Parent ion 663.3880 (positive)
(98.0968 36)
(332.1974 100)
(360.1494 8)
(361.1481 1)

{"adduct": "[2M+H]+", "neutral_mass": "331.1896", "formula": "C18H25N3O3", "fragments": "332.1974 C18H26N3O3+, 98.0968 C6H12N+", "smiles": "CN1CCCCC1C(=O)Nc1cccc(C(=O)N2CCOCC2)c1", "name": "1-methyl-N-[3-(morpholine-4-carbonyl)phenyl]piperidine-2-carboxamide", "instrument": "Bruker timsTOF Pro 2", "collision_energy": "20/40/60 eV combined", "ccs": "265.3"}
